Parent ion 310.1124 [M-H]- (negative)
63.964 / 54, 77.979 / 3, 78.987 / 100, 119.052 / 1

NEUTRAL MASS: 311.1191
FORMULA: C15H21NO4S
GROUPS: amide; sulfone; benzene ring
SMILES: CCS(=O)(=O)CC(=O)NCC1CCOC1c1ccccc1
INSTRUMENT: Bruker timsTOF Pro 2
COLLISION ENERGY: 60 eV
CCS: 174.6
